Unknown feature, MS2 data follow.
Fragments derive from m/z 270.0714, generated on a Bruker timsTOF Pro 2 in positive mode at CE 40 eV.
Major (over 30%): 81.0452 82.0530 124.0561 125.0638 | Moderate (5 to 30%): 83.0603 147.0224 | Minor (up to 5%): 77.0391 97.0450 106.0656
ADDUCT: [M+H]+
FORMULA: C11H12FN3O2S
SMILES: Cc1cc(F)ccc1NS(=O)(=O)c1cnn(C)c1
